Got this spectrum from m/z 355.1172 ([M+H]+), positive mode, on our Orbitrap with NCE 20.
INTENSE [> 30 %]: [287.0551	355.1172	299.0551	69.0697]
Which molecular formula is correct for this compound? C20H18O6. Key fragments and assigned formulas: 299.0551 C16H11O6+, 287.0551 C15H11O6+, 69.0697 C5H9+. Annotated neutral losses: C4H8 (butene) to 299.0551; C5H8 (isoprene (C5H8)) to 287.0551. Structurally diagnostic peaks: 69.0697 = prenyl cation. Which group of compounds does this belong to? Phenylpropanoids and polyketides / Isoflavonoids. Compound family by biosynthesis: Shikimates and Phenylpropanoids / Isoflavonoids. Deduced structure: CC(C)=CCc1cc(-c2coc3cc(O)cc(O)c3c2=O)cc(O)c1O. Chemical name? Glycyrrhisoflavone.
